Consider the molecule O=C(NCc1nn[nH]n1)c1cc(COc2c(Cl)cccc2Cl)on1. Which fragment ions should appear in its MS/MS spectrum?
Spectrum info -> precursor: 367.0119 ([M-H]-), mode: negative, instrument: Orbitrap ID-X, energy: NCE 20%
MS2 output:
30-100%: 160.9560 [C6H3Cl2O-]; 124.0260 [C3H2N5O-]. 5-30%: 241.9776 [C10H6Cl2NO2-]; 206.0551 [C7H6N6O2-]; 206.0007; 41.9981 [CNO-]. 0-5%: 367.0115 [C13H9Cl2N6O3-]; 178.0059 [C9H5ClNO-].
